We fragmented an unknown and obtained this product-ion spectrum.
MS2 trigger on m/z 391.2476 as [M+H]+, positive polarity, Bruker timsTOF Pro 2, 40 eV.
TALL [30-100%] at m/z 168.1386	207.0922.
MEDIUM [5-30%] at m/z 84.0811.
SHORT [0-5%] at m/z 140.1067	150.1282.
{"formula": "C24H30N4O", "smiles": "OC1CCCC1N1CCC(NCc2ccc(-n3cnc4ccccc43)cc2)CC1"}
